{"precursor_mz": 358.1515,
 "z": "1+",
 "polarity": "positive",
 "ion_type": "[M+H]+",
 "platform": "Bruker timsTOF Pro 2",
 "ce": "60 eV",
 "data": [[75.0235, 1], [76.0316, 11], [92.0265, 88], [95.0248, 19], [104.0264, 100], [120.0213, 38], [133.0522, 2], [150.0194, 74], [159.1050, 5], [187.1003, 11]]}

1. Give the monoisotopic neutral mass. 357.1437
2. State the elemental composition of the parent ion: C17H20N5O4+
3. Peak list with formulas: 159.1050 C11H13N+; 150.0194 C7H4NO3+; 95.0248 C4H3N2O+; 76.0316 C6H4+
4. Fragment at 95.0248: C4H3N2O+
5. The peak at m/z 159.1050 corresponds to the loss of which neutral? C6H7N4O4
6. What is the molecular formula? C17H19N5O4
7. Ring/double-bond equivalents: 11
8. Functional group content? amide; nitro; benzene ring; piperidine; pyrazole
9. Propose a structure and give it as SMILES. CNC(=O)c1ccn(C2CCCN(C(=O)c3ccc([N+](=O)[O-])cc3)C2)n1
10. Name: N-methyl-1-[1-(4-nitrobenzoyl)piperidin-3-yl]-1H-pyrazole-3-carboxamide
